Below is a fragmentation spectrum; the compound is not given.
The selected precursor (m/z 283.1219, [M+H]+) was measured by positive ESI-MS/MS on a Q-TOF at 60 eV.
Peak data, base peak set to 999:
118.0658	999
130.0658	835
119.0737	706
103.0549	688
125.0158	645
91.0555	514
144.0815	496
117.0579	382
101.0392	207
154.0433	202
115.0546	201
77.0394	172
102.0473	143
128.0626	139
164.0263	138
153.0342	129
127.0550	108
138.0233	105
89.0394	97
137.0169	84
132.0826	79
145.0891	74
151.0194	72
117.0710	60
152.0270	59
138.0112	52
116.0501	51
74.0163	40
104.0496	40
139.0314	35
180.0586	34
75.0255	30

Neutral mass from [M+H]+: 283.1219 - 1.0073 = 282.1146 Da.
10 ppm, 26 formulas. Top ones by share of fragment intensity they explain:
C14H19ClN2O2 +4.0 ppm, 94%
C13H19N2O3P +4.6 ppm, 96%
C12H15FN4O3 +6.4 ppm, 97%
Coverage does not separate C14H19ClN2O2 from C12H15FN4O3; the formula is C14H19ClN2O2 (+4.0 ppm, RDBE 6).
How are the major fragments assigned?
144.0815 C10H10N+, loss of C4H10ClNO2
130.0658 C9H8N+, loss of C5H12ClNO2
125.0158 C7H6Cl+, loss of C7H14N2O2; chlorobenzyl
119.0737 C8H9N+, loss of C6H11ClNO2
118.0658 C8H8N+, loss of C6H12ClNO2
103.0549 C8H7+, loss of C6H13ClN2O2
91.0555 C7H7+, loss of C7H13ClN2O2; benzyl/tropylium
Which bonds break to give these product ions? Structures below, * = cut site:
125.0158 *C(*)c1ccccc1Cl
The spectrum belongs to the C14H19ClN2O2 compound CCC(N)C(=O)N1CCOC(c2ccccc2Cl)C1.
